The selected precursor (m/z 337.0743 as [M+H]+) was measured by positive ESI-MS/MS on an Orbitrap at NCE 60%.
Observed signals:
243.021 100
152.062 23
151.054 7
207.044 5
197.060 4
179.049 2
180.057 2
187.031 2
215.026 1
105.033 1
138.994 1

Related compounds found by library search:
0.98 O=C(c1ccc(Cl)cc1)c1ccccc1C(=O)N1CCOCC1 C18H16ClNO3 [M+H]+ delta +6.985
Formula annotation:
C19H13ClN2O2
Main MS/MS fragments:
243.021 C14H8ClO2+; 152.062 C12H8+; 151.054 C12H7+
Molecular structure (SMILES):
O=C(Nc1ccncc1)c1ccccc1C(=O)c1ccc(Cl)cc1
